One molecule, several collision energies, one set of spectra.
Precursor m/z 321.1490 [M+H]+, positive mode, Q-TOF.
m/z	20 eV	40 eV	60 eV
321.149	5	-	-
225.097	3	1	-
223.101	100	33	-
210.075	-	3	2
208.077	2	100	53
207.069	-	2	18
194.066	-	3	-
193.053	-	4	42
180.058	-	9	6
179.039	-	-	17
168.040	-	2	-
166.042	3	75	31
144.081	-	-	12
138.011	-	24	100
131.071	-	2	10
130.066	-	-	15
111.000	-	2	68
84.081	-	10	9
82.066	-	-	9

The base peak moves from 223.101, C12H16ClN2+, at the lowest energy to 138.011, C7H5ClN+, at the highest.
Fragments	223.101 C12H16ClN2+, 207.069 C11H12ClN2+, 193.053 C10H10ClN2+, 179.039 C9H8ClN2+, 166.042 C9H9ClN+, 144.081 C10H10N+, 138.011 C7H5ClN+, 131.071 C9H9N+
Formula	C16H21ClN4O
Name	4-(3-chlorophenyl)-1-[(5-ethyl-1,3,4-oxadiazol-2-yl)methyl]-2-methylpiperazine
Smiles	CCc1nnc(CN2CCN(c3cccc(Cl)c3)CC2C)o1
